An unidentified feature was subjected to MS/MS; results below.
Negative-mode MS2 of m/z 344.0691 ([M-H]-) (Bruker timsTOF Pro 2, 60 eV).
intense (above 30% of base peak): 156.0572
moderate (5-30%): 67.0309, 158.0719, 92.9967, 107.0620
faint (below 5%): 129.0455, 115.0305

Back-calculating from [M-H]-, 344.0691 + 1.0073 yields a neutral mass of 345.0764 Da.
Accurate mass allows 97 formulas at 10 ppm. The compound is C14H14F3N3O2S (+1.4 ppm, 8 rings plus double bonds).
Explained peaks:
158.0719 C9H8N3-, loss of C5H5F3O2S
156.0572 C9H6N3-, loss of C5H7F3O2S
92.9967 C3F3-, loss of C11H13N3O2S
Annotation: O=S(=O)(CC1(C(F)(F)F)CC1)Nc1cccc(-n2ccnc2)c1, C14H14F3N3O2S
